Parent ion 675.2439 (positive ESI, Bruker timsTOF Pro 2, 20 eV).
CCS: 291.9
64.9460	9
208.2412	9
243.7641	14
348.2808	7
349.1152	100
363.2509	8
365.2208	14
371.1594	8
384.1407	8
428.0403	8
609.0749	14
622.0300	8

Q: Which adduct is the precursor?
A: [2M+Na]+
Q: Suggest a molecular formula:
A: C18H18N2O4
Q: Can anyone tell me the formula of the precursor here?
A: C36H36N4NaO8+
